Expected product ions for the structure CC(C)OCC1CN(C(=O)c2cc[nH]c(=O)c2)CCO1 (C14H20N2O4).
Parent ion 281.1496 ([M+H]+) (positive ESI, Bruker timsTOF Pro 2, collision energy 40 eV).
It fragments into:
strong (>30%): 94.0292 [C5H4NO+] 122.0240 [C6H4NO2+]
medium (5-30%): 66.0340 [C4H4N+] 100.0763 [C5H10NO+] 140.0345 [C6H6NO3+] 166.0498 [C8H8NO3+]
weak (<5%): 67.0178 [C4H3O+] 96.0429 [C5H6NO+] 124.0389 [C6H6NO2+] 148.0404 [C8H6NO2+] 165.0663 [C8H9N2O2+] 177.0662 [C9H9N2O2+] 239.1024 [C11H15N2O4+]
